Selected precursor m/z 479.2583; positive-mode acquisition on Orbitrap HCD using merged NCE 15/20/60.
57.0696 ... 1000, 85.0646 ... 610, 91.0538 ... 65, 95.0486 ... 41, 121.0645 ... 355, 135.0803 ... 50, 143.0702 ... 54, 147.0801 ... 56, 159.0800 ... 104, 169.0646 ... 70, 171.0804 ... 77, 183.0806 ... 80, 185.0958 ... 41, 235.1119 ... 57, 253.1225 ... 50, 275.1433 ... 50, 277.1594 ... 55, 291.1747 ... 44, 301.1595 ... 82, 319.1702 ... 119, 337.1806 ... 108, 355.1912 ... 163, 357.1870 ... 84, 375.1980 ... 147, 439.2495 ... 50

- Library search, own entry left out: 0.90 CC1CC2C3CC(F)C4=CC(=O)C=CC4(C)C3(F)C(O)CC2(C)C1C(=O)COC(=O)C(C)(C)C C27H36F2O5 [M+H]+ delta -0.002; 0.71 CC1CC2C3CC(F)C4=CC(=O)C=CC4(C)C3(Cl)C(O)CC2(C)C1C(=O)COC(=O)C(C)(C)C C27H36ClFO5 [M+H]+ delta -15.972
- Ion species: [M+H]+
- What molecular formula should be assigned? C27H36F2O5
- What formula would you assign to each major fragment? 357.1870 C19H27F2O4+, 337.1806 C19H26FO4+, 319.1702 C19H24FO3+, 301.1595 C19H22FO2+, 159.0800 C11H11O+, 121.0645 C8H9O+, 85.0646 C5H9O+, 57.0696 C4H9+
- Contained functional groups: ester; ketone; alcohol; steroid-type tetracycle
- Exam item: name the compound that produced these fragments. diflucortolone valerate
- Which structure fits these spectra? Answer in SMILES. OC1CC2(C)C(CC(C)C2C(=O)COC(=O)CCCC)C2CC(F)C3=CC(=O)C=CC3(C)C12F
